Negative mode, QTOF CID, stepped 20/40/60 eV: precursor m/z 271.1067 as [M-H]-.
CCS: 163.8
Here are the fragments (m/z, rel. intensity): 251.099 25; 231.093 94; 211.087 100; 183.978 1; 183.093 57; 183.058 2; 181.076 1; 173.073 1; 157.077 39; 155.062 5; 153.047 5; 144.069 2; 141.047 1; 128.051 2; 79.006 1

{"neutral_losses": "FH (hydrogen fluoride) to 251.099", "formula": "C13H15F3N2O", "smiles": "C(CC(=O)Nc1ccc2c(c1)CCCN2)C(F)(F)F"}
